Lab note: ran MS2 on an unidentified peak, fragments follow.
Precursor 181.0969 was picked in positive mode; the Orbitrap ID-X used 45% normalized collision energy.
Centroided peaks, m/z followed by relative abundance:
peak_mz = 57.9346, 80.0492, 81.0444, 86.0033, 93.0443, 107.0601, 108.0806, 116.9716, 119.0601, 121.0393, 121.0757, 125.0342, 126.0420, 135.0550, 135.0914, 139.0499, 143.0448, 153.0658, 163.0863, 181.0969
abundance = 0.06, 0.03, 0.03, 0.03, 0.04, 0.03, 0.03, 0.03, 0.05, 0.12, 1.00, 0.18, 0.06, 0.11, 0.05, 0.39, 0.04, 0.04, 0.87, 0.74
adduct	[M+H]+
formula	C9H12N2O2
smiles	CC1CCCc2ncc(C(=O)O)n21
